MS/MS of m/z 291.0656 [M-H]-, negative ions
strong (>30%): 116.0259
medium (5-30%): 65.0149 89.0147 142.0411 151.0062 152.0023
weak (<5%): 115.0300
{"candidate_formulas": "C13H13ClN4O2 (+0.6 ppm), C8H18FO8P (+1.9 ppm), C11H18ClN2O3P (-5.1 ppm), C14H8N6O2 (+6.9 ppm), C6H18ClFN6S2 (+7.5 ppm); 58 CHNOPSFCl formulas within 10 ppm", "formula": "C13H13ClN4O2", "fragments": "152.0023 C6H3ClN3-; 142.0411 C8H4N3-; 116.0259 C6H2N3-; 89.0147 C5HN2-; 65.0149 C3HN2-", "smiles": "CC(C)N1C(=O)CC(Nc2ncc(C#N)cc2Cl)C1=O", "instrument": "Bruker timsTOF Pro 2", "collision_energy": "60 eV", "ccs": "166.4"}
